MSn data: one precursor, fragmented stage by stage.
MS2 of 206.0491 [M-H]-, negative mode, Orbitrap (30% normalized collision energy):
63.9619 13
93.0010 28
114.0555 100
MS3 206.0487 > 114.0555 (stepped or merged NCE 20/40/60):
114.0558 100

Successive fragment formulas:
C7H12NO4S- -(C2H4O2S)-> C5H8NO2-
Which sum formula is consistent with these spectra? C7H13NO4S. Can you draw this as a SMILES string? CCS(=O)(=O)N1CCCC1C(=O)O. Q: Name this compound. N-(ethylsulfonyl)-DL-proline.
